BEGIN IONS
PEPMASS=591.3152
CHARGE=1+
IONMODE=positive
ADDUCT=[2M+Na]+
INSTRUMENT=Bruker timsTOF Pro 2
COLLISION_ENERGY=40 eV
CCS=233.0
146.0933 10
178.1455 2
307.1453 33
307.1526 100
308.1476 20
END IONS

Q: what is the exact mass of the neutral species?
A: 284.1637
Q: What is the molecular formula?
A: C16H20N4O
Q: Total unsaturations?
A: 9
Q: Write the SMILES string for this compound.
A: Cc1[nH]ncc1C(=O)N1Cc2ccccc2N(C)CC1C
